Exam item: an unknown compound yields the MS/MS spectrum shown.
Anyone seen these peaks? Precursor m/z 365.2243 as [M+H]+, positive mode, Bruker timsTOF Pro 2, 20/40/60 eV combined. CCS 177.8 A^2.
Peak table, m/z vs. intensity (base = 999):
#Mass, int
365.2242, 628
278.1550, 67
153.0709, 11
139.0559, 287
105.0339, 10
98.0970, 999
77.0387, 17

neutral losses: C4H9NO (morpholine) to 278.1550
formula: C20H29FN2O3
groups: amide; methoxy; tertiary amine; benzene ring; piperidine; morpholine; aryl fluoride
smiles: COc1ccc(CCC(=O)N2CCC(CN3CCOCC3)CC2)cc1F
name: 3-(3-fluoro-4-methoxyphenyl)-1-{4-[(morpholin-4-yl)methyl]piperidin-1-yl}propan-1-one
